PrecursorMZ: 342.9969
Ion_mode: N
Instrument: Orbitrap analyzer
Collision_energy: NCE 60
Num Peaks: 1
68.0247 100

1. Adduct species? [M+Cl]-
2. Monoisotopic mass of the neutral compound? 308.0273
3. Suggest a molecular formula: C12H13BrN4O
4. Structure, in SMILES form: CC(Cn1cncn1)C(=O)Nc1ccc(Br)cc1
5. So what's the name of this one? N-(4-bromophenyl)-2-methyl-3-(1H-1,2,4-triazol-1-yl)propanamide
